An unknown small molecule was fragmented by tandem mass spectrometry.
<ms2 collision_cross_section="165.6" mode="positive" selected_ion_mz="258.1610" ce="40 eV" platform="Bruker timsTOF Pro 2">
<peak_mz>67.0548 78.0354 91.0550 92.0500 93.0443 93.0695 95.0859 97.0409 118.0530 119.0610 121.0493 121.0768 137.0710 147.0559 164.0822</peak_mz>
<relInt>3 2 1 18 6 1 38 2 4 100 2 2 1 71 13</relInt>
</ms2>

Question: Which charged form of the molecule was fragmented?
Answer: [M+H-CH3OH]+
Question: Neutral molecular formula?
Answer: C16H23N3O2
Question: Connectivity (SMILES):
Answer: C1(CNC(=O)c2cnc(C3CC3)nc2)(OC)CCCCC1
